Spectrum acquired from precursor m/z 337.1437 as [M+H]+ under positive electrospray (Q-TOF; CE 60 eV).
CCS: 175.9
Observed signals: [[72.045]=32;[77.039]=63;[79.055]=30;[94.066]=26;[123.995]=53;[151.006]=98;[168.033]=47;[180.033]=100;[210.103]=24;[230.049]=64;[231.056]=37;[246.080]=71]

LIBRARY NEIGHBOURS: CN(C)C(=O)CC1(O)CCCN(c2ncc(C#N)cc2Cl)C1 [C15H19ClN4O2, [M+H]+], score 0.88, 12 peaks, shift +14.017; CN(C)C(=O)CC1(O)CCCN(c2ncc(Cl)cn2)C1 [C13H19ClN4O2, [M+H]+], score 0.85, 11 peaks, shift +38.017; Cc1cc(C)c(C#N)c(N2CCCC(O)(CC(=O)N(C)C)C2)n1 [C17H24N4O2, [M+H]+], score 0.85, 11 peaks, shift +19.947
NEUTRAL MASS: 336.1353
CANDIDATE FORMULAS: C13H22ClFN4O3 (-0.1 ppm), C16H21ClN4O2 (+3.3 ppm), C12H25N4O3PS (-6.2 ppm); 64 CHNOPSFCl formulas within 10 ppm
FORMULA: C16H21ClN4O2
FRAGMENTS: 246.080 C13H13ClN3+, 230.049 C12H9ClN3+, 180.033 C8H7ClN3+, 168.033 C7H7ClN3+, 151.006 C7H4ClN2+, 123.995 C6H3ClN+, 79.055 C6H7+, 72.045 C3H6NO+
SMILES: Cc1nc(N2CCCC(O)(CC(=O)N(C)C)C2)c(Cl)cc1C#N
